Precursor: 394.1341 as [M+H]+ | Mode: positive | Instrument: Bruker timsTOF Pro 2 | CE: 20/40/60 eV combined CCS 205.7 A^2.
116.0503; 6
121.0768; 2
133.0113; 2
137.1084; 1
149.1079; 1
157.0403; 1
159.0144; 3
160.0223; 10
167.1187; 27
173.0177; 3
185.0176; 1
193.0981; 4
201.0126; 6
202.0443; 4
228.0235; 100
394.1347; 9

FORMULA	C20H19N5O2S
GROUPS	amide, nitrile, benzene ring, pyrazole, thiazole
SMILES	CCn1nccc1C1OCCC1C(=O)Nc1nc(-c2ccc(C#N)cc2)cs1
NAME	rac-(2R,3R)-N-[4-(4-cyanophenyl)-1,3-thiazol-2-yl]-2-(1-ethyl-1H-pyrazol-5-yl)oxolane-3-carboxamide
